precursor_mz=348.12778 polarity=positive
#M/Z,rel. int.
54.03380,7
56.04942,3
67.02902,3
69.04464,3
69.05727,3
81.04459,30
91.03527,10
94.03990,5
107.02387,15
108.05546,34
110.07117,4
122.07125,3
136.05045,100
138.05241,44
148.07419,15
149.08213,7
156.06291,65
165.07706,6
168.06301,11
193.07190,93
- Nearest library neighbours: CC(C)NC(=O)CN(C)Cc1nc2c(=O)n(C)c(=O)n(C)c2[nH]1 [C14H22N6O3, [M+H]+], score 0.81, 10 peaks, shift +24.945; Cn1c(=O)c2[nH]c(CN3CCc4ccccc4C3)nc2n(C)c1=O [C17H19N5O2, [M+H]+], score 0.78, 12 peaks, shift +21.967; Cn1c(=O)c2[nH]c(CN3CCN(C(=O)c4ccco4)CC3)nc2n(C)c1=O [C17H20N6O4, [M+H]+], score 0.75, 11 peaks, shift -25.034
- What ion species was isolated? [M+H]+
- Neutral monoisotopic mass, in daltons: 347.1205
- Which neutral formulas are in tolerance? C13H16F3N5O3 (-0.1 ppm), C20H23Cl2N (-0.7 ppm), C12H27Cl2N3O2S (+1.2 ppm), C11H27ClN3O3PS (+1.7 ppm), C17H19FN3O2P (+1.8 ppm); 35 CHNOPSFCl formulas within 5 ppm
- Top-ranked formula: C13H16F3N5O3
- Main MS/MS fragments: 193.07190 C8H9N4O2+; 168.06301 C6H9F3NO+; 156.06291 C5H9F3NO+; 149.08213 C7H9N4+; 148.07419 C7H8N4+; 138.05241 C5H7F3N+; 91.03527 C4H5F2+; 54.03380 C3H4N+
- Assigned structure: Cn1c(=O)c2[nH]c(CN3CCC(O)(C(F)(F)F)C3)nc2n(C)c1=O
- Instrument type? Orbitrap ID-X
- Collision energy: NCE 60%
